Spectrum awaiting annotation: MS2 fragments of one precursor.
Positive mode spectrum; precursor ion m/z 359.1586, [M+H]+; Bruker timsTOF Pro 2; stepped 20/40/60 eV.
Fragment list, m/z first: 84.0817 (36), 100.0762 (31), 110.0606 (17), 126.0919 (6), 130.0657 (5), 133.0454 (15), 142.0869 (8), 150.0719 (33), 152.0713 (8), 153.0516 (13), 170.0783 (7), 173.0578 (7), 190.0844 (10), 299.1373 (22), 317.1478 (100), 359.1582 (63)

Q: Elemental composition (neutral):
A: C17H21F3N2O3
Q: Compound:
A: 1-acetyl-3-hydroxy-N-{2-[2-(trifluoromethyl)phenyl]ethyl}piperidine-3-carboxamide
Q: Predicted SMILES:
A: CC(=O)N1CCCC(O)(C(=O)NCCc2ccccc2C(F)(F)F)C1
